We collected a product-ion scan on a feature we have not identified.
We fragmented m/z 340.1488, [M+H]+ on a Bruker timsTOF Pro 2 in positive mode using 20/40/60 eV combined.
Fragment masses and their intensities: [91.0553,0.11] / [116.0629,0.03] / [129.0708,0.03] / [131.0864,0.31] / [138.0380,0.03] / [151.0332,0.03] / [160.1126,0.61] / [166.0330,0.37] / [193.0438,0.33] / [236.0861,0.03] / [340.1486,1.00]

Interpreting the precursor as [M+H]+ gives M = 340.1488 - 1.0073, i.e. 339.1415 Da.
10 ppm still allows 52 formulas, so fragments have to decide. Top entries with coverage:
C16H22FN3O2S -0.5 ppm, 94%
C17H26NO2PS -2.0 ppm, 79%
C19H21N3OS +2.9 ppm, 94%
C11H17N9O4 +3.5 ppm, 91%
C16H25N3OS2 -7.0 ppm, 94%
Candidates C19H21N3OS and C16H25N3OS2 explain the spectrum equally; C19H21N3OS is correct (+2.9 ppm, RDBE 11).
Peak-by-peak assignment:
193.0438 C9H9N2OS+, loss of C10H13N
160.1126 C11H14N+, loss of C8H8N2OS
151.0332 C7H7N2S+, loss of C12H15NO
131.0864 C10H11+, loss of C9H11N3OS
129.0708 C10H9+, loss of C9H13N3OS
116.0629 C9H8+, loss of C10H14N3OS
91.0553 C7H7+, loss of C12H15N3OS; benzyl/tropylium
Which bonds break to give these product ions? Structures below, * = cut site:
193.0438 *Cc1nc2sc(C)c(C)c2c(=O)[nH]1
160.1126 *CN1Cc2ccccc2CC1C
131.0864 *Cc1ccccc1CC(*)C
129.0708 *Cc1ccccc1CC(*)C
Our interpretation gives 5,6-dimethyl-2-[(3-methyl-1,2,3,4-tetrahydroisoquinolin-2-yl)methyl]-3H,4H-thieno[2,3-d]pyrimidin-4-one (C19H21N3OS): Cc1sc2nc(CN3Cc4ccccc4CC3C)[nH]c(=O)c2c1C
